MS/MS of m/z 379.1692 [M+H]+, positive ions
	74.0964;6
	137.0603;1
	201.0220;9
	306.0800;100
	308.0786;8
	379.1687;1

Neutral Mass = 378.1613
Formula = C19H26N2O4S
Fragments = 306.0800 C15H16NO4S+, 201.0220 C8H9O4S+, 74.0964 C4H12N+
Smiles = c1cc(NS(=O)(=O)c2ccc(OC)c(OC)c2)ccc1CN(CC)CC
Name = N-{4-[(diethylamino)methyl]phenyl}-3,4-dimethoxybenzene-1-sulfonamide
Instrument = Bruker timsTOF Pro 2
Collision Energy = 20 eV
Ccs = 189.5
